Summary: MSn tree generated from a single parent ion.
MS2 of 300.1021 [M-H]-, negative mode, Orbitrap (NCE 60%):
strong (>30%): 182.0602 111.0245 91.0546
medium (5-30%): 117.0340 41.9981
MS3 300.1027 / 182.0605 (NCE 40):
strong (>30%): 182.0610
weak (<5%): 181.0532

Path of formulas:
C20H14NO2-, minus C8H6O gives C12H8NO-
{"formula": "C20H15NO2", "smiles": "O=C(Cc1ccccc1)Nc1ccc2c(c1)oc1ccccc12", "name": "N-Dibenzo[b,d]furan-3-yl-2-phenylacetamide"}
